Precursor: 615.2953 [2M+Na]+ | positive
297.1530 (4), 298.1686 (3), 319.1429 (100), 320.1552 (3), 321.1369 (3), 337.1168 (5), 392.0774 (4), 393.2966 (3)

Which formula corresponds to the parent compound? C18H20N2O2. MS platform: Bruker timsTOF Pro 2. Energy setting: 20 eV. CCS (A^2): 268.4.
